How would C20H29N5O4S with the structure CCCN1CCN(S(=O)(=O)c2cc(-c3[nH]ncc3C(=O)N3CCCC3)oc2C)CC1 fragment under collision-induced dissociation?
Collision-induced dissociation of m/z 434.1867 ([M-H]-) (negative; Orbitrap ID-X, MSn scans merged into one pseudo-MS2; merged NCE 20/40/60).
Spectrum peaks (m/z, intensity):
63.962	79 O2S-
64.007	48 C3N2-
64.970	23 HO2S-
171.044	20
172.028	84 C9H4N2O2-
172.051	57 C9H6N3O-
173.035	27 C9H5N2O2-
174.067	100 C9H8N3O-
190.062	25 C9H8N3O2-
200.083	27 C11H10N3O-
214.098	99 C12H12N3O-
434.187	23 C20H28N5O4S-
